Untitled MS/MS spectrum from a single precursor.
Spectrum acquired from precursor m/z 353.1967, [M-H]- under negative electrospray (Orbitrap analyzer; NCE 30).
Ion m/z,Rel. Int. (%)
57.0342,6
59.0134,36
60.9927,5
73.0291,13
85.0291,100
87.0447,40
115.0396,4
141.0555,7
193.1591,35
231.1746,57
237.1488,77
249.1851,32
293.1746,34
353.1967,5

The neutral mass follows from [M-H]- as 353.1967 + 1.0073 = 354.2040 Da.
With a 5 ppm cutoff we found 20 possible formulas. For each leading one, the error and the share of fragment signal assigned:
C19H30O6 -0.7 ppm, 100%
C13H31N4O5P +2.2 ppm, 100%
C12H27FN6O5 +3.6 ppm, 100%
Parsimony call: C19H30O6 (-0.7 ppm, RDBE 5) beats C13H31N4O5P, which covers the fragments equally but needs more heteroatom kinds.
Identify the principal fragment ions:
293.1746 C17H25O4-, loss of acetic acid (C2H4O2)
249.1851 C16H25O2-, loss of C3H4O4
237.1488 C14H21O3-, loss of C5H8O3
231.1746 C16H23O-, loss of C3H6O5
193.1591 C13H21O-, loss of C6H8O5
87.0447 C4H7O2-, loss of C15H22O4
85.0291 C4H5O2-, loss of C15H24O4
73.0291 C3H5O2-, loss of C16H24O4
59.0134 C2H3O2-, loss of C17H26O4; acetate or sugar cross-ring ion
Likely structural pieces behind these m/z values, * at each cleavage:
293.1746 *C1C(O)C(C)(O)C(C=CC(=O)O)C2(C)CCCC(C)(C)C12
249.1851 *C=CC1C(C)(O)C(O)C(*)C2C(C)(C)CCCC21C
85.0291 *C(*)C=CC(=O)O
73.0291 *C=CC(=O)O
The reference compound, CC(=O)OC1C(O)C(C)(O)C(C=CC(=O)O)C2(C)CCCC(C)(C)C12, has the formula C19H30O6.
What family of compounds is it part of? Organic acids and derivatives > Carboxylic acids and derivatives > Dicarboxylic acids and derivatives
